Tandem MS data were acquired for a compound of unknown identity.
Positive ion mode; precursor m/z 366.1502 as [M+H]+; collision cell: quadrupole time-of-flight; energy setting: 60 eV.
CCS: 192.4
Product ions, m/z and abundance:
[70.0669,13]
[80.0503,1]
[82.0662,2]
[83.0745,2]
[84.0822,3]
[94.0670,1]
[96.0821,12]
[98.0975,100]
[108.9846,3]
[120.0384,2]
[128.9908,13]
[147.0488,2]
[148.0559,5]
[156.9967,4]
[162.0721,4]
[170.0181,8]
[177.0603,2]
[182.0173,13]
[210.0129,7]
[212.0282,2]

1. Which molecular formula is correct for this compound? C17H21ClFN5O
2. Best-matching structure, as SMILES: Cc1c(C(=O)N(C)C2CCCN(C)C2)nnn1-c1ccc(F)c(Cl)c1
